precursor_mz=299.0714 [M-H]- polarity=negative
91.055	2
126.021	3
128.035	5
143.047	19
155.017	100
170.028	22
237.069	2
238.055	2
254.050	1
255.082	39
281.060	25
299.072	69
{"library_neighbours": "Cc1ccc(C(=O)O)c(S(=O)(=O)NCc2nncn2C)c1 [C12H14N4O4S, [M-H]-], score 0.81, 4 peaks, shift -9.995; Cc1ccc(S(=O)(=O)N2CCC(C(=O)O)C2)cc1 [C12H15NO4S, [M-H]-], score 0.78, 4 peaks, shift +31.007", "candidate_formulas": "C13H12N6OS (-2.2 ppm), C12H16N2O5S (+2.3 ppm), C15H15F3OS (-3.0 ppm), C9H14F6O4 (-3.2 ppm), C10H10F6N4 (-7.6 ppm); 57 CHNOPSFCl formulas within 10 ppm", "formula": "C12H16N2O5S", "precursor_ion": "C12H15N2O5S-", "neutral_losses": "H2O (water) to 281.060; CO2 (carbon dioxide) to 255.082; C5H7NO3 (pyroglutamic acid) to 170.028", "groups": "carboxylic acid, amide, sulfonamide, benzene ring", "smiles": "Cc1ccc(S(=O)(=O)NC(CCC(N)=O)C(=O)O)cc1", "name": "4-carbamoyl-2-(4-methylbenzenesulfonamido)butanoic acid", "instrument": "Bruker timsTOF Pro 2", "collision_energy": "20 eV", "ccs": "166.5"}
